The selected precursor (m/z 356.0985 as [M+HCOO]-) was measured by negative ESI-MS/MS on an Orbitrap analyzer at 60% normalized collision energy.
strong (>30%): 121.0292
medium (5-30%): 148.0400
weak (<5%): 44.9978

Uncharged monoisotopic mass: 311.1005. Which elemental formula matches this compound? C14H17NO7. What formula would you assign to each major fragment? 148.0400 C8H6NO2-, 121.0292 C7H5O2-. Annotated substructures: phenol, alcohol, nitrile, glycoside, benzene ring. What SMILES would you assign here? N#CCc1ccc(O)cc1OC1OC(CO)C(O)C(O)C1O. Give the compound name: Ehretioside B. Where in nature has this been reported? Ehretia philippinensis.
